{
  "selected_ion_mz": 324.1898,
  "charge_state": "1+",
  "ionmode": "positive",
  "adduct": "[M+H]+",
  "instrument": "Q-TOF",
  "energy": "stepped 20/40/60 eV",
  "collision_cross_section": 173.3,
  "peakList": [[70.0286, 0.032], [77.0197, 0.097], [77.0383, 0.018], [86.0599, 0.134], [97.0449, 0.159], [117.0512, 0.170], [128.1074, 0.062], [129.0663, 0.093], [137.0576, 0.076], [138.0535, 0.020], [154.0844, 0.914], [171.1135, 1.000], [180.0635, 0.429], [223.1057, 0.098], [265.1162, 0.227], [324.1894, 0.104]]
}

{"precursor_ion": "C14H25F3N3O2+", "formula": "C14H24F3N3O2", "rdbe": "3", "smiles": "O=C(NC(C)CC(=O)NC(C)C)N1CCCC(C(F)(F)F)C1"}
